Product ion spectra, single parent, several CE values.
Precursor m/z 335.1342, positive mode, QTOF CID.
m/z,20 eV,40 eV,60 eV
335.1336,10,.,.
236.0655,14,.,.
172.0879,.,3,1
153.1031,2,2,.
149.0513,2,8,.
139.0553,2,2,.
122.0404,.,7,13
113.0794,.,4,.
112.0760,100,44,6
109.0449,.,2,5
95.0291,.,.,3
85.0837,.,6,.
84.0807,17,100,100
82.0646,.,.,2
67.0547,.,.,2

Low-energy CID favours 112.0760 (C6H10NO+), whereas high-energy CID favours 84.0807 (C5H10N+).
Question: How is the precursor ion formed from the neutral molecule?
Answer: [M+H]+
Question: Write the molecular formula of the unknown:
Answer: C16H19FN4OS
Question: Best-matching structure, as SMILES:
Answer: CCn1c(SCN2CCCCC2=O)nnc1-c1ccc(F)cc1
